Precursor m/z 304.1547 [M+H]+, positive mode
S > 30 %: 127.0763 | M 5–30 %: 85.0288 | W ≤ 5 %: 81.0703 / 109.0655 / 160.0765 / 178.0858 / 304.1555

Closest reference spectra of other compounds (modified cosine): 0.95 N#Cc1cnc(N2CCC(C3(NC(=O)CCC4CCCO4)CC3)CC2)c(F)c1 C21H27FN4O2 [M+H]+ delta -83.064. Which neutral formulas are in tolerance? C17H21NO4 (+1.2 ppm), C18H17N5 (-3.2 ppm), C10H18FN7O3 (+6.3 ppm), C11H23F2NO6 (-6.3 ppm); 23 CHNOPSFCl formulas within 10 ppm. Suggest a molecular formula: C17H21NO4. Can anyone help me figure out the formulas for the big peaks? 127.0763 C7H11O2+; 85.0288 C4H5O2+; 81.0703 C6H9+. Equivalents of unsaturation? 8. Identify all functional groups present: carboxylic acid; amide; benzene ring. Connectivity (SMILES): O=C(CCC1CCCO1)Nc1ccc(C2CC2C(=O)O)cc1. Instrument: Bruker timsTOF Pro 2. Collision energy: 20 eV. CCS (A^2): 181.2.
